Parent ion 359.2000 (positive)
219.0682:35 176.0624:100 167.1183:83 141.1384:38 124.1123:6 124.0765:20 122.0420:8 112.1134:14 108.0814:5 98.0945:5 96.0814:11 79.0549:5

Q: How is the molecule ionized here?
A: [M+H]+
Q: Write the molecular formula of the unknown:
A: C18H23FN6O
Q: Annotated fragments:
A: 219.0682 C10H8FN4O+, 176.0624 C9H7FN3+, 167.1183 C9H15N2O+, 141.1384 C8H17N2+, 124.1123 C8H14N+, 124.0765 C7H10NO+, 112.1134 C7H14N+, 96.0814 C6H10N+
Q: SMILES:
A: C12(CCN(C)C1)CCN(C(=O)NCc1nc(-c3ccc(F)cc3)n[nH]1)C2
Q: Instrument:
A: Bruker timsTOF Pro 2
Q: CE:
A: 40 eV
Q: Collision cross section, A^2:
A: 255.0
